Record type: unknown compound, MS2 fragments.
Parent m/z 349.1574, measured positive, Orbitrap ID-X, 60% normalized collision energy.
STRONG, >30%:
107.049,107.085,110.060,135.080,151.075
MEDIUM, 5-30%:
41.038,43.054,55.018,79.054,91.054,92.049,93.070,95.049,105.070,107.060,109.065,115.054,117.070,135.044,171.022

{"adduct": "[M+H]+", "formula": "C18H24N2O3S", "name": "3-isopropyl-4-propoxy-N-(2-pyridinylmethyl)benzenesulfonamide", "smiles": "CCCOc1ccc(S(=O)(=O)NCc2ccccn2)cc1C(C)C"}
